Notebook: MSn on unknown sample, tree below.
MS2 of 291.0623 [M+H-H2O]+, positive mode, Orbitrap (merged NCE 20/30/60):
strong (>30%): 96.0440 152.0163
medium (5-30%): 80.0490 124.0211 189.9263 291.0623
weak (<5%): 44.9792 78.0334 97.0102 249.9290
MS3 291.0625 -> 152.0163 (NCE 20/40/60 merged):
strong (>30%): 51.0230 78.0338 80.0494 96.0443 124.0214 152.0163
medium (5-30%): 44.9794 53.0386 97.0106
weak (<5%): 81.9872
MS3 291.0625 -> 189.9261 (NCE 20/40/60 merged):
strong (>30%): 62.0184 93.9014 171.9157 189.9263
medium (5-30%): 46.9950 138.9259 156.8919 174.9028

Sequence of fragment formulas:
C14H15N2OS2+ -(C7H9NS)-> C7H6NOS+
FORMULA: C14H16N2O2S2
SMILES: CSc1ncccc1C(=O)NCC(C)(O)c1cccs1
